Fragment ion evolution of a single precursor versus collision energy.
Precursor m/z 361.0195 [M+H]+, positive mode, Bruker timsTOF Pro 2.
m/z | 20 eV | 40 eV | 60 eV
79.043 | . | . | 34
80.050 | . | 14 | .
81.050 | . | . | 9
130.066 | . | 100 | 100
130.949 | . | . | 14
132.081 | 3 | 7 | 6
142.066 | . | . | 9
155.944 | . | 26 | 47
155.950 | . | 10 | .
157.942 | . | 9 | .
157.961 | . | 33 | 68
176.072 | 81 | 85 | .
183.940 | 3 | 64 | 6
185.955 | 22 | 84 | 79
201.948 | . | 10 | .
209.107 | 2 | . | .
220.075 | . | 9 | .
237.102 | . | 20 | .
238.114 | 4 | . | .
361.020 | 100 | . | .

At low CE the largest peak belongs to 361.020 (C16H14BrN2O3+); by high CE, 130.066 (C9H8N+) is largest.
Q: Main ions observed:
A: 237.102 C15H13N2O+; 185.955 C6H5BrNO+; 183.940 C6H3BrNO+; 176.072 C10H10NO2+; 157.961 C5H5BrN+; 155.944 C5H3BrN+; 130.066 C9H8N+; 80.050 C5H6N+
Q: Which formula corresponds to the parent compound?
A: C16H13BrN2O3
Q: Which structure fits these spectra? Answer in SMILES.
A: O=C(O)C1Cc2ccccc2CN1C(=O)c1cncc(Br)c1
